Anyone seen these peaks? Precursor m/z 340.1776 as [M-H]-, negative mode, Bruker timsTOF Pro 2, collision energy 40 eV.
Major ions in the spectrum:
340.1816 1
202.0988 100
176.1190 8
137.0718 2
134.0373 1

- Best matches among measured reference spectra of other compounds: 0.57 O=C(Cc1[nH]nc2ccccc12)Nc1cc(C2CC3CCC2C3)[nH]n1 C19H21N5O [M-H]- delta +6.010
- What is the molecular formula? C18H23N5O2
- Structure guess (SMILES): Cc1nn(C)c(=O)c(C(=O)Nc2cc(C3CC4CCC3C4)[nH]n2)c1C
